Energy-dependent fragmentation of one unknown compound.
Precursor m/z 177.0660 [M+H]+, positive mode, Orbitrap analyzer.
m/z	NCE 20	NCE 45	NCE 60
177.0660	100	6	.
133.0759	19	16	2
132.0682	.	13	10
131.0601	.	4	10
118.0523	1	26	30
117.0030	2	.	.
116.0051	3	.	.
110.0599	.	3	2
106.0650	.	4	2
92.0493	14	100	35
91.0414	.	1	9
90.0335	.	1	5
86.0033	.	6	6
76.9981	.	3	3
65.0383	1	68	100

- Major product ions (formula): 133.0759 C8H9N2+, 132.0682 C8H8N2+, 131.0601 C8H7N2+, 118.0523 C7H6N2+
- Empirical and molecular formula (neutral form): C9H8N2O2
- Predicted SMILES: Cn1nc2ccccc2c1C(=O)O
- Which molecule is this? 2-Methyl-2H-indazole-3-carboxylic acid
